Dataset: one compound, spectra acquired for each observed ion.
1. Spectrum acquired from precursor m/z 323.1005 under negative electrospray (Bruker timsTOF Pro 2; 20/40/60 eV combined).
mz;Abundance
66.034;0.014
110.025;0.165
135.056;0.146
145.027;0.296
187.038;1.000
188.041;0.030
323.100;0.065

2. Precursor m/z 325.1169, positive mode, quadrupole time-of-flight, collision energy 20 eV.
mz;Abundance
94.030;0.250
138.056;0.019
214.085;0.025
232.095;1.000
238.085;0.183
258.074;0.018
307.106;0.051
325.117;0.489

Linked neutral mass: 324.1078 from 323.1005 as [M-H]-; 324.1096 from 325.1169 as [M+H]+
1. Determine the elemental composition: C16H15F3N2O2
2. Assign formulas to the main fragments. from the [M+H]+ precursor, 307.106 C16H14F3N2O+, 232.095 C11H13F3NO+
3. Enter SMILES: O=C(c1ccc[nH]1)N1CCOC(c2ccc(C(F)(F)F)cc2)C1
